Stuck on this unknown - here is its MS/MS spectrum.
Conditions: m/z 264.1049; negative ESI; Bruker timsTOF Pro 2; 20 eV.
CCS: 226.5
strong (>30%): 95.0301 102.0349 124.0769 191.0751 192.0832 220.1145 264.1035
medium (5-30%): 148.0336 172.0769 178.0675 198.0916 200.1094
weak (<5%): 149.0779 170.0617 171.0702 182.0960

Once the [M-H]- adduct is accounted for, M = 264.1049 + 1.0073 = 265.1122 Da.
17 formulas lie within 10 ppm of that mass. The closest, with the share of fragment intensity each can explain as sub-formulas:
C14H16FNO3 +2.8 ppm, 100%
C12H13F2N5 -6.5 ppm, 88%
C8H17FN5O2P +6.7 ppm, 90%
C7H13F2N7O2 +8.7 ppm, 90%
C14H16FNO3 is favoured by the fragmentation data (+2.8 ppm; RDBE 7).
Peak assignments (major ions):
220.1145 C13H15FNO-, loss of carbon dioxide (CO2)
198.0916 C13H12NO-, loss of CH3FO2
192.0832 C11H11FNO-, loss of C3H4O2
191.0751 C11H10FNO-, loss of C3H5O2
178.0675 C10H9FNO-, loss of C4H6O2
172.0769 C11H10NO-, loss of C3H5FO2
148.0336 C9H5FO-, loss of C5H10NO2
124.0769 C7H10NO-, loss of C7H5FO2
95.0301 C6H4F-, loss of C8H11NO3
Fragment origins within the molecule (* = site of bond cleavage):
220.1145 *CN(CC)C(=O)C1(c2ccccc2F)CC1
198.0916 *CN(CC)C(=O)C1(c2ccccc2*)CC1
178.0675 *N(*)C(=O)C1(c2ccccc2F)CC1
124.0769 *CN(CC)C(=O)C1(*)CC1
The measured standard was 2-{N-ethyl-1-[1-(2-fluorophenyl)cyclopropyl]formamido}acetic acid (C14H16FNO3), SMILES CCN(CC(=O)O)C(=O)C1(c2ccccc2F)CC1.
